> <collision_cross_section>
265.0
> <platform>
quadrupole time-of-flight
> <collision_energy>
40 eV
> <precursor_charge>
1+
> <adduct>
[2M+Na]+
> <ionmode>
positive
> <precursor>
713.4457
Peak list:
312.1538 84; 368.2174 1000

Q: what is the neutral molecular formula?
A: C17H27N7O
Q: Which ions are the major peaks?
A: 368.2174 C17H27N7NaO+; 312.1538 C13H19N7NaO+
Q: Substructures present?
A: methoxy, tertiary amine, pyrrolidine
Q: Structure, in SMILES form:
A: COC1CC(c2nc(C3CC3)n[nH]2)N(Cc2ncnn2C(C)(C)C)C1
